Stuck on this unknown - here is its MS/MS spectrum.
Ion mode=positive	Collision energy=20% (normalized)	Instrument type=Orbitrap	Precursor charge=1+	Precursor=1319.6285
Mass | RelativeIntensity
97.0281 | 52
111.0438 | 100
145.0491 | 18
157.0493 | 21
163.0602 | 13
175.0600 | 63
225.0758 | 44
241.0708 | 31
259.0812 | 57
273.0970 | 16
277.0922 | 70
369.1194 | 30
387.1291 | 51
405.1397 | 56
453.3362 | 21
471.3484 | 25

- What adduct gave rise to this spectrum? [M+H]+
- Composition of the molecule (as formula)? C63H98O29
- Inferred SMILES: CC1OC(OC2C(OC(=O)C34C=CC5(C)C(=CCC6C7(C)CC(O)C(OC8OC(CO)C(O)C(O)C8OC8OCC(OC(=O)CC(C)(O)CC(=O)O)C(O)C8O)C(C)(C)C7CCC65C)C3CC(C)(C)CC4)OCC(O)C2OC2OCC(O)C(O)C2O)C(O)C(O)C1O
- What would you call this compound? Tubeimoside 1
